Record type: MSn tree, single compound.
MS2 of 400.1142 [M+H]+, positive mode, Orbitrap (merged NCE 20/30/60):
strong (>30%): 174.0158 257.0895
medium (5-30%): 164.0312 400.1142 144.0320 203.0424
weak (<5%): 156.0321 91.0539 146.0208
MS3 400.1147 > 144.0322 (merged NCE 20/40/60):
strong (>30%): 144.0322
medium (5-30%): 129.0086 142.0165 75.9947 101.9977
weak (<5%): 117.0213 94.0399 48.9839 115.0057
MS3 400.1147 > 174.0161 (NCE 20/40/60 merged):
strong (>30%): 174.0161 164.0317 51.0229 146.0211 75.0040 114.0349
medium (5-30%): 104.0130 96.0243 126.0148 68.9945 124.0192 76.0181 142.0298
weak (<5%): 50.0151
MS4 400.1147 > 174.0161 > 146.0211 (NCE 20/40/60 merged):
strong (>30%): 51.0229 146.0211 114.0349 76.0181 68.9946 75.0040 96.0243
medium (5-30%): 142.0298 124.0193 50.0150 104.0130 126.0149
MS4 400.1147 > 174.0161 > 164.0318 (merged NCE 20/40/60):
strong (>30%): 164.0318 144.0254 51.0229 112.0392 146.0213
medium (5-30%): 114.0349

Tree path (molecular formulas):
C17H18ClF3N5O+ -(C12H11F3N2O)-> C5H7ClN3+
C17H18ClF3N5O+ -(C10H15ClN4)-> C7H3F3NO+ -(CO)-> C6H3F3N+
FORMULA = C17H17ClF3N5O
SMILES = CN(c1ncc(Cl)cn1)C1CCN(C(=O)c2ccc(C(F)(F)F)nc2)CC1
NAME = 5-chloro-N-methyl-N-{1-[6-(trifluoromethyl)pyridine-3-carbonyl]piperidin-4-yl}pyrimidin-2-amine
